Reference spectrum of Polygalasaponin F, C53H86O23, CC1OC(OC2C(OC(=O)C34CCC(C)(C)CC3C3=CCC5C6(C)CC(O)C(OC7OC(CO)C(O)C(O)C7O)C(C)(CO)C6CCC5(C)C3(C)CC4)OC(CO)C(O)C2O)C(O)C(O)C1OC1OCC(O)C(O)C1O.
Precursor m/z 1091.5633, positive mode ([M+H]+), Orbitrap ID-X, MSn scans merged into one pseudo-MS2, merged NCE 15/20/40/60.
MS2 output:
    85.028=22 [C4H5O2+]
    119.086=21
    129.054=19 [C6H9O3+]
    273.097=20 [C12H17O7+]
    309.118=31 [C12H21O9+]
    435.325=27
    453.336=58
    471.346=100
